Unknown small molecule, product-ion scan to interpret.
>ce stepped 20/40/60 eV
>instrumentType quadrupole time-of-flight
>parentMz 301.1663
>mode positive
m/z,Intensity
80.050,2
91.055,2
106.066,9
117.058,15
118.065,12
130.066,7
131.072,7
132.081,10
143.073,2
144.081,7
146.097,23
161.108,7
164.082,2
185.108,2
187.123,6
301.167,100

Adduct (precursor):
[M+H]+
Composition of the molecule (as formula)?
C16H20N4O2
Q: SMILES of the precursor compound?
COCc1nc(O)cc(N2CCC(c3ccccn3)CC2)n1
